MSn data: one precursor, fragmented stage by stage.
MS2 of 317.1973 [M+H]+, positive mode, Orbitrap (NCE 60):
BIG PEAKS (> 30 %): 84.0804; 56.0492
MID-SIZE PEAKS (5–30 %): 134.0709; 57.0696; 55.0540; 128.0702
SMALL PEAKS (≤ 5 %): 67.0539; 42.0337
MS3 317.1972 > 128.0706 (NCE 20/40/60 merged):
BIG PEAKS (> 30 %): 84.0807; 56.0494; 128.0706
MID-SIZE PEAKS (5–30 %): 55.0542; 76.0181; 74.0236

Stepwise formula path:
C17H25N4O2+ -(C11H15N3)-> C6H10NO2+
- Which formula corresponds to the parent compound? C17H24N4O2
- Annotated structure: CN(c1cc(C#N)ccn1)C1CCN(C(=O)OC(C)(C)C)CC1
